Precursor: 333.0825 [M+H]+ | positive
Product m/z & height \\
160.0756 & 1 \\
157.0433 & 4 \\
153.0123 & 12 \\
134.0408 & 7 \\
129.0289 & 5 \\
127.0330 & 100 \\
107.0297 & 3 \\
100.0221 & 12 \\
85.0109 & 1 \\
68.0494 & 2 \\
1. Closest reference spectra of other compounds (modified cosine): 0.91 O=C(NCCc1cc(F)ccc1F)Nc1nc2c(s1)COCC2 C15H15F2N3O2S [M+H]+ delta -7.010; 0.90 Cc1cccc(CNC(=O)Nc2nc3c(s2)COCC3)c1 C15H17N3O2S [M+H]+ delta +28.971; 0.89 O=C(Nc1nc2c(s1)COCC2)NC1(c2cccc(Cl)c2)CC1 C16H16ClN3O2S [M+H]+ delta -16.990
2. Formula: C15H13FN4O2S
3. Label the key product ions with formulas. 157.0433 C6H9N2OS+, 134.0408 C8H5FN+, 127.0330 C5H7N2S+
4. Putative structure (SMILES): N#Cc1ccc(F)c(CNC(=O)Nc2nc3c(s2)COCC3)c1
5. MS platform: Bruker timsTOF Pro 2
6. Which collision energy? 60 eV
7. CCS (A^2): 183.9
